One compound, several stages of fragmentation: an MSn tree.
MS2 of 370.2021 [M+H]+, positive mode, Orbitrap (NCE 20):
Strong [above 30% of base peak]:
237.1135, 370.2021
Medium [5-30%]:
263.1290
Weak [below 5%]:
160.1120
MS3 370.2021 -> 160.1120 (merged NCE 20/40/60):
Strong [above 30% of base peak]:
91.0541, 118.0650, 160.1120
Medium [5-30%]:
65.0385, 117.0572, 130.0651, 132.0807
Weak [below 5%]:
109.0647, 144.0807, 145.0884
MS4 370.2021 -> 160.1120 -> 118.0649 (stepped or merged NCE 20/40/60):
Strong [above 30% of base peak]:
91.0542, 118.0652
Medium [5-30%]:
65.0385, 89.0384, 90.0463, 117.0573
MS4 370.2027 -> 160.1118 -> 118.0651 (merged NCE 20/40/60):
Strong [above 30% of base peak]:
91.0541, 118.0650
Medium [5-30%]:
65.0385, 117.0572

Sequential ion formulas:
C23H24N5+ -(C12H10N4)-> C11H14N+ -(C3H6)-> C8H8N+
C23H24N5+ -(C12H10N4)-> C11H14N+ -(C3H6)-> C8H8N+
1. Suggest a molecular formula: C23H23N5
2. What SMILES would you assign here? Cc1ccccc1N1CCN(c2nccn3nc(-c4ccccc4)cc23)CC1
3. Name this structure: 1-(2-METHYLPHENYL)-4-{2-PHENYLPYRAZOLO[1,5-A]PYRAZIN-4-YL}PIPERAZINE
